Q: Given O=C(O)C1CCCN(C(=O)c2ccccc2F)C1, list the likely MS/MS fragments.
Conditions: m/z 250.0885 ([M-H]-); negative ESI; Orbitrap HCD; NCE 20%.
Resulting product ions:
93.0340  3 C6H5O-, 95.0297  60 C6H4F-, 139.0195  3, 206.0977  100 C12H13FNO-, 250.0876  86 C13H13FNO3-
